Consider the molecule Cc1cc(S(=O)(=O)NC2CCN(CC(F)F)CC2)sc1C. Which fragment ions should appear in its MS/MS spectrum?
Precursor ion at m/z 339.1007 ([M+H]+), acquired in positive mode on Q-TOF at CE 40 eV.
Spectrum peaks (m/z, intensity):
m/z|intensity
92.032|8
94.048|9
120.063|22
127.022|4
135.074|5
146.078|5
148.094|100
174.989|3
